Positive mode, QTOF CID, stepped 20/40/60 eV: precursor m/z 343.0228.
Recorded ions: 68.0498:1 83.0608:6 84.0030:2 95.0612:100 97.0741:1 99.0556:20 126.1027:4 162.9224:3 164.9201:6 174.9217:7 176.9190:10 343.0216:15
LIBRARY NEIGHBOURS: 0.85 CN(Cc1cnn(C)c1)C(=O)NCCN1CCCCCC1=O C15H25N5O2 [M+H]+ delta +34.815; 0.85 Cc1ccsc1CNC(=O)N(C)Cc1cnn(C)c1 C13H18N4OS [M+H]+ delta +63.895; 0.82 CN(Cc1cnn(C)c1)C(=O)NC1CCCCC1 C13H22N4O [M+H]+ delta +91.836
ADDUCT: [M+H]+
NEUTRAL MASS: 342.0150
FORMULA: C12H15BrN4OS
FRAGMENTS: 174.9217 C5H4BrS+; 99.0556 C4H7N2O+; 95.0612 C5H7N2+
SMILES: CN(Cc1cnn(C)c1)C(=O)NCc1cc(Br)cs1
